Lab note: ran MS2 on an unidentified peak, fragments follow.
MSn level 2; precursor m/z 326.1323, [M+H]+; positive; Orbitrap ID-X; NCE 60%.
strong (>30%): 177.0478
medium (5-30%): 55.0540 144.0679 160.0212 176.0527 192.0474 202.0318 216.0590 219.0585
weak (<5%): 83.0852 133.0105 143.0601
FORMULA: C18H19N3OS
SMILES: Cc1ccc(NCc2nc3sc4c(c3c(=O)[nH]2)CCCC4)cc1
